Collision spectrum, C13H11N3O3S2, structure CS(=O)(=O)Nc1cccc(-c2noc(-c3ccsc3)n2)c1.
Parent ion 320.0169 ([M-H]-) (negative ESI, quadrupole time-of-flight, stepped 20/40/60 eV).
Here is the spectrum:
(320.017 : 100) <C13H10N3O3S2->
(150.997 : 30) <C6H3N2OS->
(241.032 : 19) <C12H7N3OS->
(242.039 : 12) <C12H8N3OS->
(209.027 : 10)
(107.991 : 7) <C5H2NS->
(132.057 : 6) <C7H6N3->
(91.030 : 4)
CCS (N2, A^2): 178.3
